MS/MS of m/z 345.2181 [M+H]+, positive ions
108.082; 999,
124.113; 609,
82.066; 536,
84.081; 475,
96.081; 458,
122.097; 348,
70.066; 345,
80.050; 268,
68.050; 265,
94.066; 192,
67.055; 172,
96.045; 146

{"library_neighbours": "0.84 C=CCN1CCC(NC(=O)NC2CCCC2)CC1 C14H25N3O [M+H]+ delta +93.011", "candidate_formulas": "C17H29FN2O4 (-0.9 ppm), C20H28N2O3 (+2.4 ppm), C18H30F2N2S (+3.0 ppm); 26 CHNOPSFCl formulas within 10 ppm", "formula": "C20H28N2O3", "diagnostic_ions": "84.081 = tetrahydropyridinium (piperidine type)", "smiles": "O=C(COc1ccc(OCC2CC2)cc1)NC1CCN(C2CC2)CC1", "instrument": "Bruker timsTOF Pro 2", "collision_energy": "60 eV", "ccs": "197.0"}
